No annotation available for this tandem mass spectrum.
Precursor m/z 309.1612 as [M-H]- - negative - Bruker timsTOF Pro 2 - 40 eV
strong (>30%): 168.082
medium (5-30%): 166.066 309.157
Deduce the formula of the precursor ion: C19H21N2O2-
The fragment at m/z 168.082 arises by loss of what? C7H11NO2
What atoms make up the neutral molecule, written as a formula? C19H22N2O2
Degrees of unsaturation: 10
List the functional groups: amide; aniline nitrogen; benzene ring
Translate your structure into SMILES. O=C(NCC1CCCOC1)c1ccccc1Nc1ccccc1
Name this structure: N-[(oxan-3-yl)methyl]-2-(phenylamino)benzamide
